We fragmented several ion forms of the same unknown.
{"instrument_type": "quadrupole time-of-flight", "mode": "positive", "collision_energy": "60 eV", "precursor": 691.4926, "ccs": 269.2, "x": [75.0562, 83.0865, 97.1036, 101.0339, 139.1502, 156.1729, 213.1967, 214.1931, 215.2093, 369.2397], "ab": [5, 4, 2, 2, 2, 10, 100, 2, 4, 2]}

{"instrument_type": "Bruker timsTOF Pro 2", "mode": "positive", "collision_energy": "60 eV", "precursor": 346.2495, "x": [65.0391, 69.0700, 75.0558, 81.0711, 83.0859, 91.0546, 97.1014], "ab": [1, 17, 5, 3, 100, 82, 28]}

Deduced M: 345.2427 from 691.4926 as [2M+H]+, 345.2422 from 346.2495 as [M+H]+.
Formula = C20H31N3O2
Fragments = from the [M+H]+ precursor, 97.1014 C7H13+, 91.0546 C7H7+, 83.0859 C6H11+, 75.0558 C2H7N2O+, 69.0700 C5H9+
Name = 2-[(benzylcarbamoyl)amino]-N-{[1-(2-methylpropyl)cyclopentyl]methyl}acetamide
Smiles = CC(C)CC1(CNC(=O)CNC(=O)NCc2ccccc2)CCCC1
